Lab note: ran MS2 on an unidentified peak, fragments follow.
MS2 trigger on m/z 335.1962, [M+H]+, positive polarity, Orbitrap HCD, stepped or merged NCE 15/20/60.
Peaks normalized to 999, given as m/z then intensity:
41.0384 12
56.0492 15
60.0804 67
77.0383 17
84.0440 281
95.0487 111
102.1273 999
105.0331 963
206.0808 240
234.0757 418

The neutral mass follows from [M+H]+ as 335.1962 - 1.0073 = 334.1889 Da.
Within 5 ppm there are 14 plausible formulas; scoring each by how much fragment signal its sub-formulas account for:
C16H28F2N2OS -0.4 ppm, 69%
C18H26N2O4 -1.0 ppm, 100%
C13H27ClN6O2 +1.6 ppm, 69%
C11H26N8O2S -3.1 ppm, 69%
Of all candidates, C18H26N2O4 explains the product ions best (-1.0 ppm, RDBE 7).
My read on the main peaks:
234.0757 C12H12NO4+, loss of C6H15N
206.0808 C11H12NO3+, loss of C7H15NO
105.0331 C7H5O+, loss of C11H22N2O3; benzoyl
102.1273 C6H16N+, loss of C12H11NO4
95.0487 C6H7O+, loss of C12H20N2O3
84.0440 C4H6NO+, loss of C14H21NO3
60.0804 C3H10N+, loss of C15H17NO4
Which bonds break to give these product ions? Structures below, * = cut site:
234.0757 *C(=O)C(CCC(=O)O)NC(=O)c1ccccc1
206.0808 *C(CCC(=O)O)NC(=O)c1ccccc1
105.0331 *C(=O)c1ccccc1
102.1273 *N(CCC)CCC
Annotated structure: proglumide (C18H26N2O4), CCCN(CCC)C(=O)C(CCC(=O)O)NC(=O)c1ccccc1
